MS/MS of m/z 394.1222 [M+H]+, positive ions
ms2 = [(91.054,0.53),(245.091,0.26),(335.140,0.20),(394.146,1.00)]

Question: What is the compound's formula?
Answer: C21H19N3O3S
Question: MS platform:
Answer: Orbitrap ID-X
Question: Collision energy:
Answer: 20% (normalized)
